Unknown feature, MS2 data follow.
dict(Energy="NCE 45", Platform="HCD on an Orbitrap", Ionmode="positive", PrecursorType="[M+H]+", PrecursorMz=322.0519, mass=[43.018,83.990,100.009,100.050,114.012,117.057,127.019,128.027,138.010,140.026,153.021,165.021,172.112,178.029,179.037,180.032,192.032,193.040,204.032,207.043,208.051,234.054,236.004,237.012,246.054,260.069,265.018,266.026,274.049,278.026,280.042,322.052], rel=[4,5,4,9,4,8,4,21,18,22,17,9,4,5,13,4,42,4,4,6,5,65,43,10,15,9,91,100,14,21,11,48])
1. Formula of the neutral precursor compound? C13H12ClN5OS
2. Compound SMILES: CC(=O)CSc1nnc2n1N=CN(c1cccc(Cl)c1)C2
